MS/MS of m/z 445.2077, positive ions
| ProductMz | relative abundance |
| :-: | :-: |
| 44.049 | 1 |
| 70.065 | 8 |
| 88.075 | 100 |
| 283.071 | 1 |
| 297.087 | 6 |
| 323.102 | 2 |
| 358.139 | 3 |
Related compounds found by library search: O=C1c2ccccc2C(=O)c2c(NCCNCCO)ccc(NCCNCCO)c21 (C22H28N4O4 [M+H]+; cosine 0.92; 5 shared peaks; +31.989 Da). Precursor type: [M+H]+. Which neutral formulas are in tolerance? C22H28N4O6 (-1.0 ppm), C21H23F3N8 (+1.5 ppm), C14H30ClFN8O5 (-1.7 ppm), C18H30ClFN8S (+3.9 ppm); 77 CHNOPSFCl formulas within 5 ppm. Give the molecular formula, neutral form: C22H28N4O6. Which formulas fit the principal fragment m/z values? 297.087 C16H13N2O4+, 88.075 C4H10NO+, 70.065 C4H8N+. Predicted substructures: ketone; phenol; alcohol; secondary amine; aniline nitrogen; benzene ring. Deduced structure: O=C1c2c(O)ccc(O)c2C(=O)c2c(NCCNCCO)ccc(NCCNCCO)c21. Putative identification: mitoxantrone. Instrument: Orbitrap ID-X. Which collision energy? NCE 30%.
